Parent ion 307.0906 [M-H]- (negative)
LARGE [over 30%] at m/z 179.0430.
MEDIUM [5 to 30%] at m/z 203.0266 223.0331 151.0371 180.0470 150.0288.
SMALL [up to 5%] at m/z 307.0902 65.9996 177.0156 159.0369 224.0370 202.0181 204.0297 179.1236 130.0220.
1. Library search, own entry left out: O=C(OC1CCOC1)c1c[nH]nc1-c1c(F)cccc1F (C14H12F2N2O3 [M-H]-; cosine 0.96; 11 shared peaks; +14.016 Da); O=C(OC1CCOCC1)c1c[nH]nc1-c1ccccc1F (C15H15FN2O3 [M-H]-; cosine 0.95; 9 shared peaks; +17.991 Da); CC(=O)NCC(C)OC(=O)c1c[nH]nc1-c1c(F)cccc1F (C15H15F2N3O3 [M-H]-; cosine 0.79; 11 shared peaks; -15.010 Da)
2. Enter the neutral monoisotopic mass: 308.0972
3. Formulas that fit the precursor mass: C15H14F2N2O3 (+2.0 ppm), C14H19ClF2O3 (-3.9 ppm), C7H19ClF2N6OS (-6.1 ppm), C11H20ClF3O4 (-7.6 ppm), C8H19F2N2O6P (+9.7 ppm); 56 CHNOPSFCl formulas within 10 ppm
4. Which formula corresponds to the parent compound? C15H14F2N2O3
5. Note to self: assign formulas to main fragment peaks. 223.0331 C10H5F2N2O2-; 203.0266 C10H4FN2O2-; 179.0430 C9H5F2N2-
6. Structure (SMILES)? O=C(OC1CCOCC1)c1c[nH]nc1-c1c(F)cccc1F
7. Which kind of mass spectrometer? Bruker timsTOF Pro 2
8. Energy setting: 40 eV
9. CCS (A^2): 167.4
